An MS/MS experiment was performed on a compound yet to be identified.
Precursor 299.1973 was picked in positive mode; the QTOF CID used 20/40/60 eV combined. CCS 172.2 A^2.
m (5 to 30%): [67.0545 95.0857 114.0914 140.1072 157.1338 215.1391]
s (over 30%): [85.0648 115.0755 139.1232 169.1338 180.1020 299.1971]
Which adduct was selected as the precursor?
[M+H]+
What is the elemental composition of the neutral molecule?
C15H26N2O4
Any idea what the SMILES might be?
CC1CCC(C(N)=O)C(C)N1C(=O)COCC1CCCO1
